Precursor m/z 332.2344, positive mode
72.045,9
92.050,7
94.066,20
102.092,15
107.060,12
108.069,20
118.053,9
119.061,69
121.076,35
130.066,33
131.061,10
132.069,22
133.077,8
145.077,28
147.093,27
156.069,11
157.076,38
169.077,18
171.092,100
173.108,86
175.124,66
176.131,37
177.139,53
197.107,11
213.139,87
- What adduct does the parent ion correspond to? [M+H]+
- Molecular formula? C19H29N3O2
- State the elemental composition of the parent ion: C19H30N3O2+
- Write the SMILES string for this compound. CC(C)(C)C(=O)NCCC(=O)Nc1ccccc1N1CCCCC1
- What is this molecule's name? 2,2-dimethyl-N-(2-{[2-(piperidin-1-yl)phenyl]carbamoyl}ethyl)propanamide
- Which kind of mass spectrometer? Bruker timsTOF Pro 2
- Collision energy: 60 eV
- CCS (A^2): 181.7
